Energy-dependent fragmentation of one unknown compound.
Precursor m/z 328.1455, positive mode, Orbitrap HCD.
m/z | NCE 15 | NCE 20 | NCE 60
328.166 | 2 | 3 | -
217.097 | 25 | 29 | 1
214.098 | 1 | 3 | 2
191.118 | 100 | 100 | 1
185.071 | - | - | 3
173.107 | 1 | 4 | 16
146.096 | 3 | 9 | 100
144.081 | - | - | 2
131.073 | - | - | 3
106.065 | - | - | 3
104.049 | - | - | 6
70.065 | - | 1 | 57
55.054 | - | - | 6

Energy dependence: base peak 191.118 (C11H15N2O+) at low CE -> 146.096 (C10H12N+) at high CE.
Adduct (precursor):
[M+H]+
Key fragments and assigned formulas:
217.097 C12H13N2O2+; 191.118 C11H15N2O+; 173.107 C11H13N2+; 146.096 C10H12N+; 70.065 C4H8N+
Determine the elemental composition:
C18H18FN3O2
Enter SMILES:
O=C(Nc1cccc(F)c1)NC1CCCN(c2ccccc2)C1=O
